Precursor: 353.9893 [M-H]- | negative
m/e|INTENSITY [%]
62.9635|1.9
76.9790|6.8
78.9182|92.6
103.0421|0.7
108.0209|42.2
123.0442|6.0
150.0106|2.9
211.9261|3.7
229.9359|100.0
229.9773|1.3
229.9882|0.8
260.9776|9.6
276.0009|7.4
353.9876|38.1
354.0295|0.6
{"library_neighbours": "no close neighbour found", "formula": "C14H15BrNO3P", "groups": "methoxy, aniline nitrogen, benzene ring, aryl bromide", "smiles": "COc1ccc(OP(C)(=O)Nc2cccc(Br)c2)cc1", "instrument": "Orbitrap ID-X", "collision_energy": "NCE 20/30/60 merged"}
